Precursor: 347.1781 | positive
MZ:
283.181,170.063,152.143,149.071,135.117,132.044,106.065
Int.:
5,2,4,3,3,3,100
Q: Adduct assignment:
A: [M+H]+
Q: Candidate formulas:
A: C19H26N2O2S (-2.0 ppm), C10H28FN6O2PS (-2.3 ppm), C17H20F2N6 (-2.7 ppm); 29 CHNOPSFCl formulas within 5 ppm
Q: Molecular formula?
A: C19H26N2O2S
Q: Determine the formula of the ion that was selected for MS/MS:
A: C19H27N2O2S+
Q: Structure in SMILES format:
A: c1(C[S+](C)[O-])ccccc1NC(=O)NC1CC2CC1C1CCCC21
Q: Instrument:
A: Orbitrap ID-X
Q: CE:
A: NCE 30
